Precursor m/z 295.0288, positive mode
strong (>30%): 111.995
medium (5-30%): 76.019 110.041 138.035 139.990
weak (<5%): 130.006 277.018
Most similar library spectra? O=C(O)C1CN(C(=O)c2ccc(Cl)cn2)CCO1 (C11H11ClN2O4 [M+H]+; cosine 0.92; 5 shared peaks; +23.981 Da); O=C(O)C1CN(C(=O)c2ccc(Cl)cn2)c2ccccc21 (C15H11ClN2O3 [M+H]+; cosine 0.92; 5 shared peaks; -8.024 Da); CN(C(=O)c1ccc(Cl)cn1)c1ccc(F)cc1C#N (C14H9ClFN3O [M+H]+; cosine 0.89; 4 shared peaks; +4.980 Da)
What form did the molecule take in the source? [M+H]+
Formula: C13H8ClFN2O3
Neutral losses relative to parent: H2O (water) to 277.018
functional_groups: carboxylic acid; amide; benzene ring; pyridine; aryl fluoride; aryl chloride
Elucidated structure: O=C(O)c1ccc(F)c(NC(=O)c2ccc(Cl)cn2)c1
Which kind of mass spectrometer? Bruker timsTOF Pro 2
Energy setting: 40 eV
CCS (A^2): 167.5
